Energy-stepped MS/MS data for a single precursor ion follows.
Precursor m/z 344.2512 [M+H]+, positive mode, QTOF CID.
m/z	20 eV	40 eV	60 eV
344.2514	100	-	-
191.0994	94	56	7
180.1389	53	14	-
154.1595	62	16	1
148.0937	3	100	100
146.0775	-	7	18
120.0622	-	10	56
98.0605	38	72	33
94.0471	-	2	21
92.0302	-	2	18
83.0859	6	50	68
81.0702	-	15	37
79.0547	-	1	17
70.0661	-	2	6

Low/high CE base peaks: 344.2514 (C18H32F2N3O+) / 148.0937 (C7H12F2N+).
Question: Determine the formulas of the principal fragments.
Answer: 191.0994 C8H13F2N2O+, 180.1389 C11H18NO+, 154.1595 C10H20N+, 148.0937 C7H12F2N+, 146.0775 C7H10F2N+, 120.0622 C5H8F2N+, 98.0605 C5H8NO+, 94.0471 C3H6F2N+
Question: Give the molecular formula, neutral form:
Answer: C18H31F2N3O
Question: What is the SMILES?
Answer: O=C(NC1CCN(CC(F)F)CC1)N(CC1CC1)C1CCCCC1
